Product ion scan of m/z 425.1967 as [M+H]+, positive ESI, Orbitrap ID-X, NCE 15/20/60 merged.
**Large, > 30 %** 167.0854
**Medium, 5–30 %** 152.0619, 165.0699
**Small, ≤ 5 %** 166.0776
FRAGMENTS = 167.0854 C13H11+, 166.0776 C13H10+, 165.0699 C13H9+
FORMULA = C26H24N4O2
SMILES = O=C(c1n[nH]c(=O)c2ccccc12)N1CCN(C(c2ccccc2)c2ccccc2)CC1
